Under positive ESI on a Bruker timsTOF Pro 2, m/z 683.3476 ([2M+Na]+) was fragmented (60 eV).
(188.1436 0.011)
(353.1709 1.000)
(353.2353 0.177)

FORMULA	C16H22N6O2
RDBE	9
SMILES	COC1CC(c2nc(C)n[nH]2)N(C(=O)c2cnn3c2CCCC3)C1
